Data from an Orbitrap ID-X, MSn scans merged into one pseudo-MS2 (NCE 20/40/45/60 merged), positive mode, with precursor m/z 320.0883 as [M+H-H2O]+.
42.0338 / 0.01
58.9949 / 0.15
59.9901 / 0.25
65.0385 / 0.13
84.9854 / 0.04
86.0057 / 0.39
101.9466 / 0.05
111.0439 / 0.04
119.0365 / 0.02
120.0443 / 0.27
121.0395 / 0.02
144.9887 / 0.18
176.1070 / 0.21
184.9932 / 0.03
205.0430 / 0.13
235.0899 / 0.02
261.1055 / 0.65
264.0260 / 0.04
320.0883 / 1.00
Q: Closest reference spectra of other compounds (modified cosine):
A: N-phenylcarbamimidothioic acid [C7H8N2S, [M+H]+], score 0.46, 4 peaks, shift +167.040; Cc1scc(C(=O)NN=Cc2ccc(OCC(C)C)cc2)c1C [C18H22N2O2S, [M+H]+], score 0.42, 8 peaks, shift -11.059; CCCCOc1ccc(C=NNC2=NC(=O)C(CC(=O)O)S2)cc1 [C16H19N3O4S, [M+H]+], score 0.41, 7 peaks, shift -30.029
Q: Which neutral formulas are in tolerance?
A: C15H19N3O2S2 (-0.8 ppm), C23H15NS (-2.8 ppm), C8H16F4N5O3P (-3.3 ppm), C16H20NO3PS (+4.3 ppm); 42 CHNOPSFCl formulas within 5 ppm
Q: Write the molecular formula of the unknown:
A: C15H19N3O2S2
Q: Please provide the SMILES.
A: C(=S)(NC(=O)c1cccc(OCCCC)c1)NC1=NCCS1
